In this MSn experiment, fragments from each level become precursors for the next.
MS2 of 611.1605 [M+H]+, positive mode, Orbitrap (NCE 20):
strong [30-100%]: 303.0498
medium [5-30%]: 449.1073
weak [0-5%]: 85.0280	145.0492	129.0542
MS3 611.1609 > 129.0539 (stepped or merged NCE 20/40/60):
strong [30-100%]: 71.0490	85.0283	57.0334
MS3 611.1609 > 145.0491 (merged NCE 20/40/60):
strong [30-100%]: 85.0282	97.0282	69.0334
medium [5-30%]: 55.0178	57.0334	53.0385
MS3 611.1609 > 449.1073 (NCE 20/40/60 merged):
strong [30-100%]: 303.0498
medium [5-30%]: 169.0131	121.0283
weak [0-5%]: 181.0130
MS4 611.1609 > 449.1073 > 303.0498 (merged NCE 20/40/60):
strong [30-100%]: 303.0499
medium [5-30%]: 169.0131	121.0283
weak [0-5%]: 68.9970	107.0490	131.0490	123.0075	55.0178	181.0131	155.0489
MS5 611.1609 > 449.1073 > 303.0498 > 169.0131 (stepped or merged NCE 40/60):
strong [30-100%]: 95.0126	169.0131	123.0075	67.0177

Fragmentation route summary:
C27H31O16+ -(C21H22O13)-> C6H9O3+
C27H31O16+ -(C21H22O12)-> C6H9O4+
C27H31O16+ -(C6H10O5)-> C21H21O11+ -(C6H10O4)-> C15H11O7+
Suggest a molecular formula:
C27H30O16
Compound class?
Phenylpropanoids and polyketides / Flavonoids
Pathway, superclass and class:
Shikimates and Phenylpropanoids > Flavonoids
Which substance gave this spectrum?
Sinocrassoside C1
SMILES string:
CC1OC(Oc2cc(O)c3c(=O)c(OC4OC(CO)C(O)C(O)C4O)c(-c4ccc(O)cc4)oc3c2O)C(O)C(O)C1O
